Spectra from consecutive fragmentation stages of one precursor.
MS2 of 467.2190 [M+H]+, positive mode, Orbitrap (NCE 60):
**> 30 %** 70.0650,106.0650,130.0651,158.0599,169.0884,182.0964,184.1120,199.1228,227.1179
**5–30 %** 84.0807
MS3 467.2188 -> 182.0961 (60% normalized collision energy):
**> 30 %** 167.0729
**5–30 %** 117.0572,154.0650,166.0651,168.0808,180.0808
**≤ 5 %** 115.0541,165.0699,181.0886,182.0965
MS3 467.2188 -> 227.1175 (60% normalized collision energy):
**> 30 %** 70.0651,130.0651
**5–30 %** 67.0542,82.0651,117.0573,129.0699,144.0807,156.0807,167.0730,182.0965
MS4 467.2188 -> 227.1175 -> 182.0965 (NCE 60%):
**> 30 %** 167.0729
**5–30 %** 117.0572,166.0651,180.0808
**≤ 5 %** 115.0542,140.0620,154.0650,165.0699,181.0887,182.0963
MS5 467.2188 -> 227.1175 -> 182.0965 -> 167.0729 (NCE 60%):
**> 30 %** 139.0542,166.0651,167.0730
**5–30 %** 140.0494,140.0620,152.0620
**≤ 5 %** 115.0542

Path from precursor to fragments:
C27H27N6O2+ -(C14H15N5O2)-> C13H12N+
C27H27N6O2+ -(C13H12N4O)-> C14H15N2O+ -(CH3NO)-> C13H12N+ -(CH3)-> C12H9N+
1. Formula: C27H26N6O2
2. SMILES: O=C(Nc1cccc(Cn2nc3ccccn3c2=O)c1)N1CCCC(c2cc3ccccc3[nH]2)C1
